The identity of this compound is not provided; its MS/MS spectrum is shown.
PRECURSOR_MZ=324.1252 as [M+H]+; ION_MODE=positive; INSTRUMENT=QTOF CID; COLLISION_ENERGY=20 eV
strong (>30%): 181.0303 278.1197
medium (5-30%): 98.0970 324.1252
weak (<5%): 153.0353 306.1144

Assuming [M+H]+, subtracting the adduct gives 324.1252 - 1.0073 = 323.1179 Da for the neutral.
Of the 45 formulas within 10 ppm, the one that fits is C16H18FNO5 (+3.2 ppm, RDBE 8).
Assign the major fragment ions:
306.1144 C16H17FNO4+, loss of water (H2O)
278.1197 C15H17FNO3+, loss of formic acid (or H2O + CO) (CH2O2)
181.0303 C9H6FO3+, loss of C7H13NO2
98.0970 C6H12N+, loss of C10H7FO5
These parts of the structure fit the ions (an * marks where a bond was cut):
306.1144 *C(=O)C1C(C)CCCN1C(=O)c1cc(F)cc(C(=O)OC)c1
278.1197 *C1C(C)CCCN1C(=O)c1cc(F)cc(C(=O)OC)c1
181.0303 *C(=O)c1cc(F)cc(C(=O)OC)c1
98.0970 *C1C(C)CCCN1*
The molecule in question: 1-[3-fluoro-5-(methoxycarbonyl)benzoyl]-3-methylpiperidine-2-carboxylic acid (C16H18FNO5), SMILES COC(=O)c1cc(F)cc(C(=O)N2CCCC(C)C2C(=O)O)c1.
